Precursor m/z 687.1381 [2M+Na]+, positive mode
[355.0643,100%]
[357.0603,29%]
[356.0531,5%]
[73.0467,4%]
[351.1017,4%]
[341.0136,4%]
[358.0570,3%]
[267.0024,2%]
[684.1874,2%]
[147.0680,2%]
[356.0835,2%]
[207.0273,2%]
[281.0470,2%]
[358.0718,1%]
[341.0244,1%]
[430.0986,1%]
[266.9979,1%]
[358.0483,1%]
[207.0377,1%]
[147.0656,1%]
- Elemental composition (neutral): C14H15ClF2N2O3
- In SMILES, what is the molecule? O=C1CCCC(C(=O)Nc2ccc(Cl)cc2OCC(F)F)N1
- Known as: (2R)-N-[4-chloro-2-(2,2-difluoroethoxy)phenyl]-6-oxopiperidine-2-carboxamide
- MS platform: Bruker timsTOF Pro 2
- CE: 20/40/60 eV combined
- Collision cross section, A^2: 242.8
